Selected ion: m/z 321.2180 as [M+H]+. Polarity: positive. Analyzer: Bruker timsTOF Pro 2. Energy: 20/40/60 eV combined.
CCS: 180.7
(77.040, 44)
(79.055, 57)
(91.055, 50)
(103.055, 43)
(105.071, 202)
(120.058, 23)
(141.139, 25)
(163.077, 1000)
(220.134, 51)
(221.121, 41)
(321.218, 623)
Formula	C18H28N2O3
Precursor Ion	C18H29N2O3+
Diagnostic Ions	77.040 = phenyl
Groups	amide; alcohol; methoxy; tertiary amine; benzene ring
Smiles	COc1c(C)cc(C(=O)N2CCCN(C(C)CO)CC2)cc1C
